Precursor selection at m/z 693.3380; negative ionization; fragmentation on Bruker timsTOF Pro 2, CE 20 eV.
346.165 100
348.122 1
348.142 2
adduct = [2M-H]-
neutral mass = 347.1733
formula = C19H25NO5
fragments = 346.165 C19H24NO5-
